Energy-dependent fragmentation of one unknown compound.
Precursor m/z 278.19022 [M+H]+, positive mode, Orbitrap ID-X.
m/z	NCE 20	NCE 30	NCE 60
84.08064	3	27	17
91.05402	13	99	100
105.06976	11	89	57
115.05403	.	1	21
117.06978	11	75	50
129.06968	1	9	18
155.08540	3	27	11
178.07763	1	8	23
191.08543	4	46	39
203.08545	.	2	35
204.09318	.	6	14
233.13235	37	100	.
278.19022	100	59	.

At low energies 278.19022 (C20H24N+) dominates the spectrum; 91.05402 (C7H7+) does so at high energies.
1. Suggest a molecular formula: C20H23N
2. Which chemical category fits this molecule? Dibenzocycloheptenes
3. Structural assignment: CN(C)CCC=C1c2ccccc2CCc2ccccc21
4. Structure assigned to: amitriptyline
